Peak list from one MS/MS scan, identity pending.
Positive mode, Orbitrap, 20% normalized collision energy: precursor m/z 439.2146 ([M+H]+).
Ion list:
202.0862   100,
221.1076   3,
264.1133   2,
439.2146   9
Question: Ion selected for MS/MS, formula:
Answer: C27H27N4O2+
Question: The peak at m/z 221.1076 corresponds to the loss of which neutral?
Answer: C12H14N2O2
Question: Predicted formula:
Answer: C27H26N4O2
Question: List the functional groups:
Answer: amide, methoxy, benzene ring, indole, imidazole
Question: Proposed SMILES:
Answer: c1ccccc1CC(NC(=O)c1cn(CCOC)c2ccccc12)c1nc2ccccc2[nH]1
